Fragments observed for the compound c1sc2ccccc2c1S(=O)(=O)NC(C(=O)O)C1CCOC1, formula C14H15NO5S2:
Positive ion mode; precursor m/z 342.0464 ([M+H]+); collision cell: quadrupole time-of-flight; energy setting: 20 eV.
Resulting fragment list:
strong (30-100%): 100.0765 [C5H10NO+] / 196.9731 [C8H5O2S2+] / 296.0417 [C13H14NO3S2+]
medium (5-30%): 82.0659 [C5H8N+] / 83.0499 [C5H7O+] / 101.0602 [C5H9O2+] / 128.0714 [C6H10NO2+] / 133.0116 [C8H5S+] / 149.0061 / 342.0476 [C14H16NO5S2+]
weak (0-5%): 225.9993 [C9H8NO2S2+] / 266.0304 [C12H12NO2S2+] / 278.0852 / 314.0515 [C13H16NO4S2+]
Ion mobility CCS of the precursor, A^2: 168.3
